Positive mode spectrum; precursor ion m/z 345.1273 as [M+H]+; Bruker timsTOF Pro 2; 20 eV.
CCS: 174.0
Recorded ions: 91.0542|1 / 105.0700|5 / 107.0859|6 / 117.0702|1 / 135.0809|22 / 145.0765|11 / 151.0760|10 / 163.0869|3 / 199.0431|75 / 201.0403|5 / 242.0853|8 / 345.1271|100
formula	C18H20N2O3S
smiles	COc1ccc(S(=O)(=O)N2CCN=C2c2ccccc2)c(C)c1C
